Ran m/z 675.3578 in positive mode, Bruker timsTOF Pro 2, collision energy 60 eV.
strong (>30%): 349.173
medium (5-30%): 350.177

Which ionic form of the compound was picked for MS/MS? [2M+Na]+
Theoretical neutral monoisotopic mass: 326.1842
Molecular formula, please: C16H26N2O5
Fragment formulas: 349.173 C16H26N2NaO5+
Rings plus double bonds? 5
What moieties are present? amide; lactam; morpholine
Molecular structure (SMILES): CC1(C)CN(C(=O)CN2CCOCC2=O)CC2(CCCOC2)O1
Compound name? 4-(2-{2,2-dimethyl-1,8-dioxa-4-azaspiro[5.5]undecan-4-yl}-2-oxoethyl)morpholin-3-one
